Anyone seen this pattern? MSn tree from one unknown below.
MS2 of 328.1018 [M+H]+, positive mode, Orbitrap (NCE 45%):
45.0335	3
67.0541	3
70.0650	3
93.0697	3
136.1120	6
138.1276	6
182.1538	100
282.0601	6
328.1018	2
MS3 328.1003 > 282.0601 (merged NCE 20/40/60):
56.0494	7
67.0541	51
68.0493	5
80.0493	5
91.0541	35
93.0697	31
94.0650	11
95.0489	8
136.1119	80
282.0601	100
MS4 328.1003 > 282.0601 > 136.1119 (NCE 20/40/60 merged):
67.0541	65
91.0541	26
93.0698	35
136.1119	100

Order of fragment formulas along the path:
C14H23BrN3O+ -(C2H6O)-> C12H17BrN3+ -(C3H3BrN2)-> C9H14N+
Question: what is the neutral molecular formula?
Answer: C14H22BrN3O
Question: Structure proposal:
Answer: CCOCCN1C2CCC1CC(n1cc(Br)cn1)C2
